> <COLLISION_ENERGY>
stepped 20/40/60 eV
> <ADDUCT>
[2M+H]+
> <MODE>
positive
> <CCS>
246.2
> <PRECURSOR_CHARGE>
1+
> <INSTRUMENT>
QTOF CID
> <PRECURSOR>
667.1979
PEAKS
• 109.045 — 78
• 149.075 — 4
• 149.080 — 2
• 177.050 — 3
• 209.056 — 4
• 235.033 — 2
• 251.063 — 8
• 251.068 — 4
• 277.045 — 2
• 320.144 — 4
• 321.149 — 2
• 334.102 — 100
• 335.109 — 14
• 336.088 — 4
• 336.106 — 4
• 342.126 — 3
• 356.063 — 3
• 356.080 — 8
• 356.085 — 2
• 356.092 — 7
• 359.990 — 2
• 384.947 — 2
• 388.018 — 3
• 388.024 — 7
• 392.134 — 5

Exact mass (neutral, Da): 333.0947
Molecular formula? C16H16FN3O2S
Q: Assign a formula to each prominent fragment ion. 334.102 C16H17FN3O2S+; 149.075 C10H10F+; 109.045 C7H6F+
Structure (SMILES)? CC(=O)Nc1nc(C(=O)N(Cc2ccc(F)cc2)C2CC2)cs1
